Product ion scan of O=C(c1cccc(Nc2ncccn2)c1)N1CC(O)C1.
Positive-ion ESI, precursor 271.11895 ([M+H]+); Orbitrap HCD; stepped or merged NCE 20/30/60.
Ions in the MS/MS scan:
56.01285/3  92.04920/4  143.06021/10  170.07128/73  198.06598/100  271.11888/12
